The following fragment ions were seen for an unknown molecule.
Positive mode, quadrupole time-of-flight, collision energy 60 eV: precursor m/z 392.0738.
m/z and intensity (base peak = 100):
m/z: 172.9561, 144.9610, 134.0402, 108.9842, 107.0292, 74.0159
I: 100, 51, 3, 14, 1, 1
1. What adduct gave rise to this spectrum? [M+H]+
2. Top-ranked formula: C19H16Cl2FN3O
3. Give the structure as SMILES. N#Cc1c(F)cccc1CN1CCN(C(=O)c2c(Cl)cccc2Cl)CC1
